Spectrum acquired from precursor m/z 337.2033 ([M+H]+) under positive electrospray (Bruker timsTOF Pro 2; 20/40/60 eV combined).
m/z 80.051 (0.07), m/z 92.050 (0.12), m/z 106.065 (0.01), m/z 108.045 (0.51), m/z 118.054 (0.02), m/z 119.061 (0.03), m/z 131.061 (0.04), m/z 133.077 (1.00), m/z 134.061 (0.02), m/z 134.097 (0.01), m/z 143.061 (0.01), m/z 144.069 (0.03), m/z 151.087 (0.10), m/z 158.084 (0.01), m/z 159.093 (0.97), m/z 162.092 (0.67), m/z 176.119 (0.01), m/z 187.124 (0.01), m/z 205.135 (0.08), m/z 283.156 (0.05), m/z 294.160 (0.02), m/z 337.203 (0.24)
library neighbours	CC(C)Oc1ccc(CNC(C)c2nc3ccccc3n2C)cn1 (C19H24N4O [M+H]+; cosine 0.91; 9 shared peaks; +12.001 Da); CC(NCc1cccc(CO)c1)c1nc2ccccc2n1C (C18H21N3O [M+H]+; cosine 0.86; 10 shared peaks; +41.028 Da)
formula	C20H24N4O
fragments	162.092 C10H12NO+; 159.093 C10H11N2+; 133.077 C8H9N2+
smiles	Cn1c(C(C)NCc2ccc(OCC3CC3)nc2)nc2ccccc21
name	{[6-(cyclopropylmethoxy)pyridin-3-yl]methyl}[1-(1-methyl-1H-1,3-benzodiazol-2-yl)ethyl]amine
